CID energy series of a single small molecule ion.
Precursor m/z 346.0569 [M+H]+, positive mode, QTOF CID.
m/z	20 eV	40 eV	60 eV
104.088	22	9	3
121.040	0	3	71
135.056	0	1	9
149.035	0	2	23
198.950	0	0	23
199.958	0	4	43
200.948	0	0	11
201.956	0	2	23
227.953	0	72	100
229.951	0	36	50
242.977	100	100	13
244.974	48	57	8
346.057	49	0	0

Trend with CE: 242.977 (C8H8BrN2O2+) dominant early, 227.953 (C7H5BrN2O2+) dominant late.
{"formula": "C13H17BrFN3O2", "smiles": "COc1ncc(NC(=O)N2CCC(CF)C2)c(C)c1Br", "name": "N-(5-bromo-6-methoxy-4-methylpyridin-3-yl)-3-(fluoromethyl)pyrrolidine-1-carboxamide"}
